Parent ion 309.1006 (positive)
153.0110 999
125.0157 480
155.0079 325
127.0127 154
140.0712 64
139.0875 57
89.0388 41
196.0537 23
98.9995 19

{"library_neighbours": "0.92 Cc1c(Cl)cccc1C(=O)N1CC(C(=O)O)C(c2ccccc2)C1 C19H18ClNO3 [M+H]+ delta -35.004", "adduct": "[M+H]+", "candidate_formulas": "C15H17ClN2O3 (+1.8 ppm), C8H19F2N2O6P (-5.0 ppm), C13H16ClF3N2O (+9.7 ppm); 55 CHNOPSFCl formulas within 10 ppm", "formula": "C15H17ClN2O3", "fragments": "153.0110 C8H6ClO+; 140.0712 C7H10NO2+; 125.0157 C7H6Cl+", "smiles": "Cc1cc(C(=O)NCCN2C(=O)CCCC2=O)ccc1Cl", "instrument": "Bruker timsTOF Pro 2", "collision_energy": "40 eV", "ccs": "173.0"}
